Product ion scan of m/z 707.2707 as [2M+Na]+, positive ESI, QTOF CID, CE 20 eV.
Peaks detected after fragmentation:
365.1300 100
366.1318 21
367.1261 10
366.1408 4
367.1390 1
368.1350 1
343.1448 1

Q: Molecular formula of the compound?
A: C19H22N2O2S
Q: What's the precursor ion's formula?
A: C38H44N4NaO4S2+
Q: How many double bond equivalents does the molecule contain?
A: 10
